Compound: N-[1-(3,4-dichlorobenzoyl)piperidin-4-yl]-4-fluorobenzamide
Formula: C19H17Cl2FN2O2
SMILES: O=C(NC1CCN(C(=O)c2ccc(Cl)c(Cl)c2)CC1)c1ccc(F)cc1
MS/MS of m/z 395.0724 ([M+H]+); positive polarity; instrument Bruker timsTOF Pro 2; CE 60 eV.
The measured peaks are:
High (over 30%)	95.0296 [C6H4F+], 123.0247 [C7H4FO+], 144.9613, 172.9563
Mid (5 to 30%)	75.0232 [C6H3+], 108.9844 [C6H2Cl+]
Ion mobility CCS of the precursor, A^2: 193.2
